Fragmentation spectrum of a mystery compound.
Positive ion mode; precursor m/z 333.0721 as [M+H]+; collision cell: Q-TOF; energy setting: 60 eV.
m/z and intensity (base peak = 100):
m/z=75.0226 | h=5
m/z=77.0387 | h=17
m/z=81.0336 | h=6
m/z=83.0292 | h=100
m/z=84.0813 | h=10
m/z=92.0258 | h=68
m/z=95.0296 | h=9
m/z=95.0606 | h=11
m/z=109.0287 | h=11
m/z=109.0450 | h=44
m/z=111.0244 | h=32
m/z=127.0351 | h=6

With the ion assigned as [M+H]+, the free molecule has mass 333.0721 - 1.0073 = 332.0648.
Mass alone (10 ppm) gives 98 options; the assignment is C13H14F2N2O4S, error +1.8 ppm, RDBE 7.
Interpretation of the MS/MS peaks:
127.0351 C7H5F2+, loss of C6H10N2O4S
109.0450 C7H6F+, loss of C6H9FN2O4S
95.0606 C5H7N2+, loss of C8H8F2O4S
92.0258 C6H4O+, loss of C7H11F2N2O3S
81.0336 C5H5O+, loss of C8H10F2N2O3S
77.0387 C6H5+, loss of C7H10F2N2O4S; phenyl
75.0226 C6H3+, loss of C7H12F2N2O4S
For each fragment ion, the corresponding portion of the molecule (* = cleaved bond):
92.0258 *Oc1ccc(*)cc1
77.0387 *c1ccc(*)cc1
75.0226 *c1ccc(*)cc1
Final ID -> Cc1noc(NS(=O)(=O)c2ccc(OCC(F)F)cc2)c1C | C13H14F2N2O4S
